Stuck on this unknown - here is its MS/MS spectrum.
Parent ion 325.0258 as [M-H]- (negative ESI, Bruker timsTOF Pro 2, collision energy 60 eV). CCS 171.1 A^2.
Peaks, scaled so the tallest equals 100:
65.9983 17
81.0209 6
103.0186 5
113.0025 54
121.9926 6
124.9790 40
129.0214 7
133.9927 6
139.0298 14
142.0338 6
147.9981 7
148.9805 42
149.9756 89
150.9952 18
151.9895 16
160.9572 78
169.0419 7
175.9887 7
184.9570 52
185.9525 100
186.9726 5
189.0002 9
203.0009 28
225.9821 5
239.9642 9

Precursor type [M-H]-; M(neutral) = 325.0258 + 1.0073 = 326.0331 Da.
10 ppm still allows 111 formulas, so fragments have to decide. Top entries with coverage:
C9H10ClF3N6S +0.8 ppm, 92%
C12H12ClN4O3P -1.5 ppm, 98%
C13H12Cl2N4O2 -2.0 ppm, 98%
Tied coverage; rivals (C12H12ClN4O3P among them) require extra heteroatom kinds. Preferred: C13H12Cl2N4O2, -2.0 ppm, RDBE 9.
Peak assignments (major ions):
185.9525 C7H2Cl2NO-, loss of C6H9N3O
184.9570 C8H3Cl2O-, loss of C5H8N4O
160.9572 C6H3Cl2O-, loss of C7H8N4O
150.9952 C8H4ClO-, loss of C5H7ClN4O
149.9756 C7HClNO-, loss of C6H10ClN3O
148.9805 C8H2ClO-, loss of C5H9ClN4O
124.9790 C6H2ClO-, loss of C7H9ClN4O
113.0025 C8HO-, loss of C5H10Cl2N4O
65.9983 C3NO-, loss of C10H11Cl2N3O
Substructure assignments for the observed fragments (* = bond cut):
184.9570 *C1COc2c1ccc(Cl)c2Cl
160.9572 *Oc1c(*)ccc(Cl)c1Cl
Answer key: N-(6,7-dichloro-2,3-dihydro-1-benzofuran-3-yl)-1-ethyl-1H-1,2,3-triazole-5-carboxamide (C13H12Cl2N4O2); SMILES CCn1nncc1C(=O)NC1COc2c1ccc(Cl)c2Cl
